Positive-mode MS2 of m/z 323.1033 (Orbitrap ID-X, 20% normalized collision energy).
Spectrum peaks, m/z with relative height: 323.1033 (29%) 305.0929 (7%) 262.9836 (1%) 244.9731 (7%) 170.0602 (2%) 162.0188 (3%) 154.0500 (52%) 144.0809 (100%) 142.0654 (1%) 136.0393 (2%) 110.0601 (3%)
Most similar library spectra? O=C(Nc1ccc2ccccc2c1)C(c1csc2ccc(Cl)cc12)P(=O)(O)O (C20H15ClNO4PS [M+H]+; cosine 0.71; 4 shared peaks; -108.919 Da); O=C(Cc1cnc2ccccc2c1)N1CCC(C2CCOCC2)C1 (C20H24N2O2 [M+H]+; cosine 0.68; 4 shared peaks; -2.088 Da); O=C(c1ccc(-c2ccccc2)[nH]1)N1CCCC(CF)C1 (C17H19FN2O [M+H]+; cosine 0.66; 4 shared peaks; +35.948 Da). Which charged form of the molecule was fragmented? [M+H]+. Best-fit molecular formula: C18H14N2O4. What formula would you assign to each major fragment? 305.0929 C18H13N2O3+, 154.0500 C7H8NO3+, 144.0809 C10H10N+. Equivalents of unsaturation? 13. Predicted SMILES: O=C(Nc1cc(O)cc(C(=O)O)c1)Nc1ccc2ccccc2c1. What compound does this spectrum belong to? FzM1.8.
